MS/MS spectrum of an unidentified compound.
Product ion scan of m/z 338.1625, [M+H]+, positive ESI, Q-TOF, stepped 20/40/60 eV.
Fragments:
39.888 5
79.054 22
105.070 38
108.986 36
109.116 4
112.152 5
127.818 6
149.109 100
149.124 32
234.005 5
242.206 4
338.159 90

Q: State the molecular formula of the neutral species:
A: C18H19N5O2
Q: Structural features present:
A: lactam; aniline nitrogen; benzene ring; pyrimidine
Q: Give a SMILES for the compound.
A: Cc1ccc(CN2CCC(Nc3ncnc4onc(C)c34)C2=O)cc1
